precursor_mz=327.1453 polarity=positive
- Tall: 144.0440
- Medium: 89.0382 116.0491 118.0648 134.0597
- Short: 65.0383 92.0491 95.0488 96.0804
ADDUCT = [M+H]+
NEUTRAL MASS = 326.1379
FORMULA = C17H18N4O3
SMILES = O=C1NC(=O)C2(CCCCC2NC(=O)c2cc3ccccc3[nH]2)N1
INSTRUMENT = Orbitrap ID-X
COLLISION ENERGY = 60% (normalized)
